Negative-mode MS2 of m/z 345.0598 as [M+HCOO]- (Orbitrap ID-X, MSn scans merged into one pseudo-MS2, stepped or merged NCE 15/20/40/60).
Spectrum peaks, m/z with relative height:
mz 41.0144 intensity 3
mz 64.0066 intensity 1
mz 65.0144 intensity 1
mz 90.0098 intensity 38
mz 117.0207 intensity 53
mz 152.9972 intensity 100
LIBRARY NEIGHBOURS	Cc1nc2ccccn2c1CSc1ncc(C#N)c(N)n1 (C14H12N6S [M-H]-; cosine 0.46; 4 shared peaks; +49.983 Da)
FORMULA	C11H13ClN4O4
PRECURSOR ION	C12H14ClN4O6-
RDBE	7
SMILES	CC1(O)C(O)C(CO)OC1n1cnc2c(Cl)ncnc21
